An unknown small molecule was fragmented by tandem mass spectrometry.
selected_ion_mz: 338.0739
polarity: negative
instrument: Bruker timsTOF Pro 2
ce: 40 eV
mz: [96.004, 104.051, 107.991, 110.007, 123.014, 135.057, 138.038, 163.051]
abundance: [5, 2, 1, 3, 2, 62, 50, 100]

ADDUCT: [M-H]-
NEUTRAL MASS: 339.0808
PRECURSOR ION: C15H17ClN3O2S-
FRAGMENTS: 163.051 C8H7N2O2-, 138.038 C7H8NS-, 135.057 C7H7N2O-, 110.007 C5H4NS-, 96.004 C5H4S-
FORMULA: C15H18ClN3O2S
RDBE: 8
GROUPS: amide, thiophene, pyrimidine, aryl chloride
NAME: N-[(5-chlorothiophen-2-yl)methyl]-2-(2,4-dimethyl-6-oxo-1,6-dihydropyrimidin-5-yl)-N-ethylacetamide
SMILES: CCN(Cc1ccc(Cl)s1)C(=O)Cc1c(C)nc(C)[nH]c1=O
